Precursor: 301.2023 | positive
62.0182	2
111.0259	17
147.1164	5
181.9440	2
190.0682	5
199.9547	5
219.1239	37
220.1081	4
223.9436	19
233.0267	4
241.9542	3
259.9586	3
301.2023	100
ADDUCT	[M+H]+
CANDIDATE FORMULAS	C17H24N4O (0.0 ppm), C9H26ClFN8 (-0.9 ppm), C14H25FN4O2 (-3.8 ppm); 6 CHNOPSFCl formulas within 5 ppm
FORMULA	C17H24N4O
FRAGMENTS	219.1239 C11H15N4O+
SMILES	C1(NC(=O)c2cc(C(C)(C)C)n3nccc3n2)CCCCC1
NAME	7-TERT-BUTYL-N-CYCLOHEXYLPYRAZOLO[1,5-A]PYRIMIDINE-5-CARBOXAMIDE
INSTRUMENT	Orbitrap ID-X
COLLISION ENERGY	NCE 20%
